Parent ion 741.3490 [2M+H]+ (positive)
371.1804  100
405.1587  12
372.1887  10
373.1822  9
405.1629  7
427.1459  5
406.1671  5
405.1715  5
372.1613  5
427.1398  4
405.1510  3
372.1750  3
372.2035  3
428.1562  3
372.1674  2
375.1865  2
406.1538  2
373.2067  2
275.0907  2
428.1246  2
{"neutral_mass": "370.1715", "formula": "C21H26N2O2S", "instrument": "Bruker timsTOF Pro 2", "collision_energy": "20 eV", "ccs": "271.2"}
